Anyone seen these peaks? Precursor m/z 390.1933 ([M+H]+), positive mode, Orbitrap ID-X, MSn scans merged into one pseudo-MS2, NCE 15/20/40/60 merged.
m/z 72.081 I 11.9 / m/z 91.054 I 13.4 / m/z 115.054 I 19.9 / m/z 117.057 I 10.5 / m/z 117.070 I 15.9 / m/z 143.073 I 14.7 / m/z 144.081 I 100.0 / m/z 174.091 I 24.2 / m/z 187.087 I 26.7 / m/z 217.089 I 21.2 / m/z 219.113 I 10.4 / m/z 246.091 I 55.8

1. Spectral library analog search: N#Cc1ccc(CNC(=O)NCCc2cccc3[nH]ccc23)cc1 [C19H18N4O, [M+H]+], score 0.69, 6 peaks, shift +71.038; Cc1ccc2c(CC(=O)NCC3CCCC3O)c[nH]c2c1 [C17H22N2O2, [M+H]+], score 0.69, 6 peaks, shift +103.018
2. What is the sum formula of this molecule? C22H23N5O2
3. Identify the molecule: EiM07-17983
4. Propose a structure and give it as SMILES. CC(C)C(C(=O)NCCc1c[nH]c2ccccc12)n1nnc2ccccc2c1=O
